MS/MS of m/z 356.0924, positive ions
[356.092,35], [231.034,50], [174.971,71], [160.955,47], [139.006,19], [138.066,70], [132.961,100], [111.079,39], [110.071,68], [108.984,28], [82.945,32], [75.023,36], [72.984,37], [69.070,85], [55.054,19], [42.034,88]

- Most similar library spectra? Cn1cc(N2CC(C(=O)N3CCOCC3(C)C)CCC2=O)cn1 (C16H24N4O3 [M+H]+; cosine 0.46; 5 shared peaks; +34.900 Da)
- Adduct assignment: [M+H]+
- Chemical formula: C16H19Cl2N3O2
- Inferred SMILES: Cc1nc(C)n(C(Oc2ccc(Cl)cc2Cl)C(=O)C(C)(C)C)n1
- MS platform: Orbitrap ID-X, MSn scans merged into one pseudo-MS2
- Which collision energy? NCE 20/30/40/60 merged
